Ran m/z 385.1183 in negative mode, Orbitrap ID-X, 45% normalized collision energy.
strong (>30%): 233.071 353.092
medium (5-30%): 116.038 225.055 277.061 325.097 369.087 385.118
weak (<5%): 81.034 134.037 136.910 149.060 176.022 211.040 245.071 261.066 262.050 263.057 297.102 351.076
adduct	[M-H]-
fragments	353.092 C22H13N2O3-; 325.097 C21H13N2O2-; 233.071 C15H9N2O-
neutral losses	CH4O (methanol) to 353.092
formula	C23H18N2O4
groups	phenol; methoxy; benzene ring; pyrimidine
smiles	COc1ccccc1-n1c(C=Cc2ccc(O)c(O)c2)nc2ccccc2c1=O
